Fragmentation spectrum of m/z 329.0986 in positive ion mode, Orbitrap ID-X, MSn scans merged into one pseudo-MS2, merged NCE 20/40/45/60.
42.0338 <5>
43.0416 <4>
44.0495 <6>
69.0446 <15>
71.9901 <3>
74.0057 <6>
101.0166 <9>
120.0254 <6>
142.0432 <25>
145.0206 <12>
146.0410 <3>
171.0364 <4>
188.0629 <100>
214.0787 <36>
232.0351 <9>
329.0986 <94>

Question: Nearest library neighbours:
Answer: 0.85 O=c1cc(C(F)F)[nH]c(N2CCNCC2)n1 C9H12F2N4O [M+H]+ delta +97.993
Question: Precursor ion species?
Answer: [M+H]+
Question: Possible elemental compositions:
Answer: C12H14F2N6OS (-1.4 ppm), C8H21N6O2PS2 (+2.5 ppm), C16H15F3O4 (-2.8 ppm), C11H21O9P (-3.0 ppm); 37 CHNOPSFCl formulas within 5 ppm
Question: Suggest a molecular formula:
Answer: C12H14F2N6OS
Question: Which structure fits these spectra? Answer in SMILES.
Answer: Cc1nsc(N2CCN(c3nc(C(F)F)cc(=O)[nH]3)CC2)n1
